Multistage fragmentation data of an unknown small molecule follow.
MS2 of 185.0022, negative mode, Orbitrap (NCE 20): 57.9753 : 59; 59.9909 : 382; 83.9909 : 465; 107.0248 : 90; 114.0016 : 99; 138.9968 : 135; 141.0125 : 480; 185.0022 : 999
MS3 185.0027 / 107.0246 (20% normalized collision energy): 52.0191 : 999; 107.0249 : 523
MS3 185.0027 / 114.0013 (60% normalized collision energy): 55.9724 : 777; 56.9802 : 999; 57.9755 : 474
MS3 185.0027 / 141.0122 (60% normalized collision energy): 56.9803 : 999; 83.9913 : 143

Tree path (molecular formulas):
C6H5N2O3S-, minus C2HNO2 gives C4H4NOS-
C6H5N2O3S-, minus CO2 gives C5H5N2OS-
Precursor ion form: [M-H]-. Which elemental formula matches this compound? C6H6N2O3S. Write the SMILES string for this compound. O=C(O)CNC(=O)c1cscn1.
